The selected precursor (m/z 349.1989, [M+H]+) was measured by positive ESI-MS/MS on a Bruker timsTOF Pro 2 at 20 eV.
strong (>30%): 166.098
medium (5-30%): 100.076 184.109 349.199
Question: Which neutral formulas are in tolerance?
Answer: C16H24N6O3 (+1.8 ppm), C16H32N2O2S2 (+3.2 ppm), C16H27ClF2N4 (+6.9 ppm), C16H29FN2O3S (+9.6 ppm); 37 CHNOPSFCl formulas within 10 ppm
Question: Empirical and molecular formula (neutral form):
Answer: C16H24N6O3
Question: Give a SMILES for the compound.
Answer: CCCc1cc(NC(=O)N2CC(OC)CC2c2nc(C)no2)n(C)n1
